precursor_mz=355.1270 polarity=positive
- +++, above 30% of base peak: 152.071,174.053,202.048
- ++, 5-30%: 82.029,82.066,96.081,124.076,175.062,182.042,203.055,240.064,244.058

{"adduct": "[M+H]+", "formula": "C17H17F3N2O3", "fragments": "202.048 C9H7F3NO+, 174.053 C8H7F3N+, 152.071 C8H10NO2+, 124.076 C7H10NO+, 82.029 C4H4NO+", "smiles": "Cc1noc(C(C)C)c1C(=O)N1CCOc2c1cccc2C(F)(F)F", "instrument": "Bruker timsTOF Pro 2", "collision_energy": "40 eV", "ccs": "175.6"}
